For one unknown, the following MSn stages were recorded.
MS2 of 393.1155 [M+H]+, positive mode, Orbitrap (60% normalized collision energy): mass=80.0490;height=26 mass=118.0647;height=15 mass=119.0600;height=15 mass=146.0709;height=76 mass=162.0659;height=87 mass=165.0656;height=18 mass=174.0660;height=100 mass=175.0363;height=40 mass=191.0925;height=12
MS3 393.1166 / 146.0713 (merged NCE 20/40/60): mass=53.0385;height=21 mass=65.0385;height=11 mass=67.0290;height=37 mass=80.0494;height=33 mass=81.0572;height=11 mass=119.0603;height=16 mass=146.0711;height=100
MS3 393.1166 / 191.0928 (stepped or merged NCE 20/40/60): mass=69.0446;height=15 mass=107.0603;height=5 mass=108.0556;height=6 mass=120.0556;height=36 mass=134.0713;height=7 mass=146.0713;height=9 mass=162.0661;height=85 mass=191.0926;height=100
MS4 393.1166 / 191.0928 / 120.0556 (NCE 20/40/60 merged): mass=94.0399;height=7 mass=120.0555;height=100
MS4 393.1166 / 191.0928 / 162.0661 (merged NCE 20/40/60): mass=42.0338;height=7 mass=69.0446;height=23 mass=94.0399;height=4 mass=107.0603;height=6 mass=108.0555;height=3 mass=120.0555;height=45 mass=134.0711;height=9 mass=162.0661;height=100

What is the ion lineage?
C18H16F3N4O3+, minus C10H8F3NO3 gives C8H8N3+
C18H16F3N4O3+, minus C9H5F3O2 gives C9H11N4O+, minus C3H5NO gives C6H6N3+
C18H16F3N4O3+, minus C9H5F3O2 gives C9H11N4O+, minus CH3N gives C8H8N3O+
1. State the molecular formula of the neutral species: C18H15F3N4O3
2. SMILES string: O=C(Cc1ccc(OC(F)(F)F)cc1)N1CCc2nc3cc[nH]n3c(=O)c2C1
